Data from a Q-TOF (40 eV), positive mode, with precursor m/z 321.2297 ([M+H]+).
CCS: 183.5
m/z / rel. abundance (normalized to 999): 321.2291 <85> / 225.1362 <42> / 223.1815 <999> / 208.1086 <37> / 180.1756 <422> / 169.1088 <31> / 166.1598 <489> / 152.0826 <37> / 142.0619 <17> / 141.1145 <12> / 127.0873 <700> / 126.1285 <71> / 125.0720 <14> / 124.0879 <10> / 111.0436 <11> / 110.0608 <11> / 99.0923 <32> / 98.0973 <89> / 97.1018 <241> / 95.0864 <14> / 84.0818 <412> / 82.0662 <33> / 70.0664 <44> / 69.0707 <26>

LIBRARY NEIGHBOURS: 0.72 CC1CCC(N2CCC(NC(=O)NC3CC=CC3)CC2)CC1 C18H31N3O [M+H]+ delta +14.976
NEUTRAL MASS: 320.2212
FORMULA: C17H28N4O2
FRAGMENTS: 223.1815 C13H23N2O+, 180.1756 C12H22N+, 166.1598 C11H20N+, 127.0873 C6H11N2O+, 126.1285 C8H16N+, 98.0973 C6H12N+, 97.1018 C7H13+, 84.0818 C5H10N+
GROUPS: amide; tertiary amine; pyrrolidine
SMILES: CCc1nc(C(=O)NCC2CCCN2CC2CCCCC2)no1
